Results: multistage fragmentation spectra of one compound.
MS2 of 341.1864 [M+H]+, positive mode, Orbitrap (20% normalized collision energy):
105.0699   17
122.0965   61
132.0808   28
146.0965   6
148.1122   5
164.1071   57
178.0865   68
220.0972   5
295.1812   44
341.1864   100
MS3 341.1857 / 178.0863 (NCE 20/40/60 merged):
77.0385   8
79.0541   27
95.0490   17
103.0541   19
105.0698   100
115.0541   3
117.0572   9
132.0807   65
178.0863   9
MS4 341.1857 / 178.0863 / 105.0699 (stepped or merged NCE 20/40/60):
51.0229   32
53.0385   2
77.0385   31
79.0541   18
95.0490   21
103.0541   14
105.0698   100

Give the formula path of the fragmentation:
C20H25N2O3+, minus C10H13NO gives C10H12NO2+, minus C2H3NO2 gives C8H9+
1. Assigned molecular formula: C20H24N2O3
2. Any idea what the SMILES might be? Cc1ccc(C)c(NC(=O)CC(NCCc2ccccc2)C(=O)O)c1
